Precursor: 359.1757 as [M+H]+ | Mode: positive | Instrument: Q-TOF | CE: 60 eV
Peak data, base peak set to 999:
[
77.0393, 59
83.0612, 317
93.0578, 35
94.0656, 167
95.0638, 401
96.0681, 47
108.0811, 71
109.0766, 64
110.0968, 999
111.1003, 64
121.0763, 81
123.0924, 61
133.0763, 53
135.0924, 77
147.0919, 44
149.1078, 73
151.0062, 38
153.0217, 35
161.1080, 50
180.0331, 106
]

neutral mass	358.1673
formula	C18H23ClN6
smiles	Cc1c(Cl)cnc(NCC2CCCN(C)C2c2cncn2C)c1C#N
